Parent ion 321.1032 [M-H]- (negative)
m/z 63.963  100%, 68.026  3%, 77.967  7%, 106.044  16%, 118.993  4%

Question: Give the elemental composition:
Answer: C14H18N4O3S
Question: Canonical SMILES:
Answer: n1cnc2n1CCCC2NS(=O)(=O)Cc1cccc(OC)c1
Question: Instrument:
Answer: Bruker timsTOF Pro 2
Question: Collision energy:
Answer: 60 eV
Question: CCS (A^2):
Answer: 172.3
